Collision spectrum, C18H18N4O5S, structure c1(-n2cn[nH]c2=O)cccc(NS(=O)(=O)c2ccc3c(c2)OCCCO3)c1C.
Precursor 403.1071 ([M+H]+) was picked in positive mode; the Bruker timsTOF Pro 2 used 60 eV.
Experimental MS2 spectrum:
Intense, above 30% of base peak:
104.0499, 106.0659, 107.0133, 116.0504, 117.0580, 121.0290, 131.0610, 159.0566
Moderate, 5-30%:
77.0388, 91.0549, 105.0579, 122.0361, 146.0727, 147.0793, 149.0601, 150.0701
CCS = 201.8
